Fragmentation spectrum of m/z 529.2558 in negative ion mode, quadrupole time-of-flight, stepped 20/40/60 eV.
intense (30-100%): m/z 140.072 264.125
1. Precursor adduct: [2M-H]-
2. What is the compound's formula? C14H19NO4
3. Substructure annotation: carboxylic acid, amide, pyrrolidine
4. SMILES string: O=C(O)C1CC2CCC1N2C(=O)C1CC2CCC1O2
